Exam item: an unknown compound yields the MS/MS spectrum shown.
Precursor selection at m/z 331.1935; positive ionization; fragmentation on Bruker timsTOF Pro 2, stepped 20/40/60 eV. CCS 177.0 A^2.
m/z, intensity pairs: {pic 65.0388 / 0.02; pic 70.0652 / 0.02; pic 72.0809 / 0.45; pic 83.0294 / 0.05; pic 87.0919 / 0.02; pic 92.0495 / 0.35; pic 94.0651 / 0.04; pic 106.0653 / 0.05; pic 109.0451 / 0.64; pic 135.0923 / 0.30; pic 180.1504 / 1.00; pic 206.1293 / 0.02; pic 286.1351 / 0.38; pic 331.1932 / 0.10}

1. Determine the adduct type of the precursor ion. [M+H]+
2. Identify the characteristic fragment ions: 109.0451 = fluorobenzyl
3. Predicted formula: C18H23FN4O
4. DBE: 9
5. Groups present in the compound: tertiary amine; urea; benzene ring; pyridine; aryl fluoride
6. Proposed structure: CN(C)CCN(Cc1cccnc1)C(=O)NCc1ccccc1F
